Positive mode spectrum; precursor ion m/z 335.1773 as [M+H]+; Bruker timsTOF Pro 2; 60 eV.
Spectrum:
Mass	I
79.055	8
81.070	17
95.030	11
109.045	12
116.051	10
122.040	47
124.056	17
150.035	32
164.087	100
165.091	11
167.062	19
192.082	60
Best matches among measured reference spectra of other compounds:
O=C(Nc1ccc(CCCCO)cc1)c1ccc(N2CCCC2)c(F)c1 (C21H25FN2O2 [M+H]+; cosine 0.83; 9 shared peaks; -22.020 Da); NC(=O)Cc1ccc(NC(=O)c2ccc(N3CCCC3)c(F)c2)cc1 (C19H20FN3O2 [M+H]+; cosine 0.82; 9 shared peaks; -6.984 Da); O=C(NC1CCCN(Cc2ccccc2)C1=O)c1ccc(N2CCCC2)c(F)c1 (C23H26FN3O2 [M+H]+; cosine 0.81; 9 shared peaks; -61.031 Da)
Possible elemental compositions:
C18H23FN2O3 (+2.3 ppm), C12H25F3N2O5 (-4.6 ppm), C11H26N8S2 (-6.5 ppm), C13H21F3N6O (-8.6 ppm), C16H22F4N2O (+9.6 ppm); 40 CHNOPSFCl formulas within 10 ppm
So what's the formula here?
C18H23FN2O3
Exercise: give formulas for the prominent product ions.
192.082 C11H11FNO+; 167.062 C8H8FN2O+; 164.087 C10H11FN+; 150.035 C8H5FNO+; 122.040 C7H5FN+
Do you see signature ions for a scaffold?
109.045 = fluorobenzyl
What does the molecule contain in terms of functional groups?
carboxylic acid, amide, aniline nitrogen, benzene ring, pyrrolidine, aryl fluoride
Canonical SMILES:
O=C(NC1CCC(C(=O)O)CC1)c1ccc(N2CCCC2)c(F)c1
